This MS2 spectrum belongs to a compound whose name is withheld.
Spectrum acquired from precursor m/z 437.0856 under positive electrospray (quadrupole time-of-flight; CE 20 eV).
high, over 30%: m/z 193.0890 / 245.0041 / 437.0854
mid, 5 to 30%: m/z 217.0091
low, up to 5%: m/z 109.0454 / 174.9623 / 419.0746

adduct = [M+H]+
precursor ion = C19H19ClFN4O3S+
fragments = 245.0041 C10H10ClO3S+
diagnostic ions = 109.0454 = fluorobenzyl
formula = C19H18ClFN4O3S
groups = amide; sulfone; benzene ring; aryl fluoride; aryl chloride
smiles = O=C(CCCS(=O)(=O)c1ccc(Cl)cc1)Nc1ncn(Cc2cccc(F)c2)n1
name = 4-(4-chlorobenzenesulfonyl)-N-{1-[(3-fluorophenyl)methyl]-1H-1,2,4-triazol-3-yl}butanamide
